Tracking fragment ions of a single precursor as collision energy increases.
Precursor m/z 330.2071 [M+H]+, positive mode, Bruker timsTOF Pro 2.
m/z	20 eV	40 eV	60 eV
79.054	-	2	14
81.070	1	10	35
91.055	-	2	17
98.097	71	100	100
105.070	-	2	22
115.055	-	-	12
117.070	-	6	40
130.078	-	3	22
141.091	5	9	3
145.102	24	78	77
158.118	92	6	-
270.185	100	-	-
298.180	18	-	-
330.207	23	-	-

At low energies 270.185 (C18H24NO+) dominates the spectrum; 98.097 (C6H12N+) does so at high energies.
Formula: C20H27NO3
Smiles: COC(=O)C1(NC(=O)Cc2ccc3c(c2)CCCC3)CCCCC1
